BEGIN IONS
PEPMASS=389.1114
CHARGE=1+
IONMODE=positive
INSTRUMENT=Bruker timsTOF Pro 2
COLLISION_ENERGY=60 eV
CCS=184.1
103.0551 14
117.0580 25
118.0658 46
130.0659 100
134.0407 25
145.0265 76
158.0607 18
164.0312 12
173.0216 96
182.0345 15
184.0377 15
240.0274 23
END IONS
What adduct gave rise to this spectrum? [M+H]+
Which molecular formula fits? C20H15F3N2O3
Write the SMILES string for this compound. O=C(c1cc(-c2ccccc2C(F)(F)F)on1)N1CC(CO)c2ccccc21
